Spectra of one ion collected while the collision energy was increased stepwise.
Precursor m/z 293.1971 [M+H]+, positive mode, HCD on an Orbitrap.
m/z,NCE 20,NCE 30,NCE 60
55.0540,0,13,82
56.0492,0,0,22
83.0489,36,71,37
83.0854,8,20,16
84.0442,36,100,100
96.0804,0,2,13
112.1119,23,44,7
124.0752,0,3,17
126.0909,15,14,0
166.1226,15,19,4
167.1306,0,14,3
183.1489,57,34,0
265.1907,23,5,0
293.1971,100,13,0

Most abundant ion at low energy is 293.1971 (C15H25N4O2+); at high energy it is 84.0442 (C4H6NO+).
{"formula": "C15H24N4O2", "smiles": "O=C1C(n2cc(CCCO)nn2)CCN1C1CCCCC1"}
